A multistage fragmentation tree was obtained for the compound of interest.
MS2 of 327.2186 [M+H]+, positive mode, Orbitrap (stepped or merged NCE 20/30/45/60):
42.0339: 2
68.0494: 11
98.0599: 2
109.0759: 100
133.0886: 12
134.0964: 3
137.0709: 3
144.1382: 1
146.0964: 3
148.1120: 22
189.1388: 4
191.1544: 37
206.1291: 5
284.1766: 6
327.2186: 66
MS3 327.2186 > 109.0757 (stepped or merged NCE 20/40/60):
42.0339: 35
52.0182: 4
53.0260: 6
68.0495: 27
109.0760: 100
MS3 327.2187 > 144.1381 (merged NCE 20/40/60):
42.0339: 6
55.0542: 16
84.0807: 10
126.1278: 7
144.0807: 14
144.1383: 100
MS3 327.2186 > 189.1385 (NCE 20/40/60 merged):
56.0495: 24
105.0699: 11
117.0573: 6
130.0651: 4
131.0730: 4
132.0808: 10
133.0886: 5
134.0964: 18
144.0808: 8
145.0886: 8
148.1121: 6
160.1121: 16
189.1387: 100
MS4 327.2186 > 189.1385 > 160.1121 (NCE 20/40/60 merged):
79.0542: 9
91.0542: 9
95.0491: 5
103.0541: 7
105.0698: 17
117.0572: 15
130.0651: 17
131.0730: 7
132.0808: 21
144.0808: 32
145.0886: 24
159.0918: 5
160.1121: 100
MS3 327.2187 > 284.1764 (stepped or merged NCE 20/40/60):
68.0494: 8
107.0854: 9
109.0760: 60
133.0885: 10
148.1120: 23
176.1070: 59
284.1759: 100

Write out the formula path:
C19H27N4O+ -(C13H18N2O)-> C6H9N2+
C19H27N4O+ -(C7H10N2O)-> C12H17N2+ -(CH3N)-> C11H14N+
C19H27N4O+ -(C2H5N)-> C17H22N3O+
- What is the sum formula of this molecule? C19H26N4O
- Structural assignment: Cc1cccc(N2CCN(C(=O)Cc3c(C)n[nH]c3C)CC2)c1C
- Give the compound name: 2-(3,5-dimethyl-1H-pyrazol-4-yl)-1-[4-(2,3-dimethylphenyl)piperazin-1-yl]ethan-1-one
